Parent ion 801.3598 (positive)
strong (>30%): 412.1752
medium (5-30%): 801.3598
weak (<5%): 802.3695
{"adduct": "[2M+Na]+", "formula": "C22H23N5O2", "fragments": "412.1752 C22H23N5NaO2+", "instrument": "Bruker timsTOF Pro 2", "collision_energy": "20 eV", "ccs": "287.6"}
